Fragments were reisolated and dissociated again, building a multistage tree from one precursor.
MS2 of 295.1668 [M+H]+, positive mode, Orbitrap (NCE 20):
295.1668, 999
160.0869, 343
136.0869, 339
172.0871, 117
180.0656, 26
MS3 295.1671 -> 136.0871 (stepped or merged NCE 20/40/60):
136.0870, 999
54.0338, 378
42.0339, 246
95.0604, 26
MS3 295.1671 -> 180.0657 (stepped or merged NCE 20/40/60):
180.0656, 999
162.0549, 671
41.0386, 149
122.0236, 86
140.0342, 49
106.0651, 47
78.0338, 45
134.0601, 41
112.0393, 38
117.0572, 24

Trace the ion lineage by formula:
C16H19N6+ -(C9H9N3)-> C7H10N3+
1. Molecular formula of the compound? C16H18N6
2. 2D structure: Cc1cc(NCc2nnc(-c3ccccc3)n2C)nc(C)n1
